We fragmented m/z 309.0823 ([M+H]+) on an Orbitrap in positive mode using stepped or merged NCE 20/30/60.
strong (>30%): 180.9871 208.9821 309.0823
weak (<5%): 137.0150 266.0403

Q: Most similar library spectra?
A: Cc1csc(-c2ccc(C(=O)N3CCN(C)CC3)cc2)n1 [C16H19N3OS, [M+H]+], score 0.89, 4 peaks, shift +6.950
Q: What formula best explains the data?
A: C15H17ClN2OS
Q: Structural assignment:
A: Cc1ccc2c(Cl)c(C(=O)N3CCN(C)CC3)sc2c1
